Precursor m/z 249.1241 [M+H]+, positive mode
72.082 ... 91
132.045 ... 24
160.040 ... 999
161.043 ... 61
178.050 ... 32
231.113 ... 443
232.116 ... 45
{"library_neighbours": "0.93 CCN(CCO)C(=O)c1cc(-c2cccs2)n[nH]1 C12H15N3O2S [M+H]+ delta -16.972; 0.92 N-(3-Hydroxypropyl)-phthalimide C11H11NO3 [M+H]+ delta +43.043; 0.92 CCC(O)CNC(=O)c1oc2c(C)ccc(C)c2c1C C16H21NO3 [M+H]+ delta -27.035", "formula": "C13H16N2O3", "fragments": "231.113 C13H15N2O2+; 160.040 C9H6NO2+; 72.082 C4H10N+", "smiles": "Cc1nc2c(C(=O)N(C)C(C)CO)cccc2o1", "name": "N-[(2R)-1-hydroxypropan-2-yl]-N,2-dimethyl-1,3-benzoxazole-4-carboxamide", "instrument": "Bruker timsTOF Pro 2", "collision_energy": "20 eV"}
